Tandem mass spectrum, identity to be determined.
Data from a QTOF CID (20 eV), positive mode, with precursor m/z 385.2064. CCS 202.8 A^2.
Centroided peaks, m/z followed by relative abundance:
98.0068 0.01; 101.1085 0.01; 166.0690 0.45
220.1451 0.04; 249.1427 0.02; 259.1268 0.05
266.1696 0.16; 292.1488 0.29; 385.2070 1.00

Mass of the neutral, [M+H]+ basis: 385.2064 - 1.0073 = 384.1991 Da
Elemental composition C21H28N4OS (+1.9 ppm, RDBE 10), picked from 65 formulas within 10 ppm.
Fragment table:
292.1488 C15H22N3OS+, loss of C6H7N
266.1696 C14H24N3S+, loss of C7H5NO
220.1451 C12H18N3O+, loss of C9H11NS
166.0690 C9H12NS+, loss of C12H17N3O
Fragment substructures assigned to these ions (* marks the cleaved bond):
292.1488 *C(=O)NC1CCN(Cc2cnc(C3CCCC3)s2)CC1
266.1696 *NC1CCN(Cc2cnc(C3CCCC3)s2)CC1
220.1451 *N1CCC(NC(=O)Nc2ccccc2)CC1
166.0690 *Cc1cnc(C2CCCC2)s1
Our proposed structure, O=C(Nc1ccccc1)NC1CCN(Cc2cnc(C3CCCC3)s2)CC1, matches the formula C21H28N4OS.
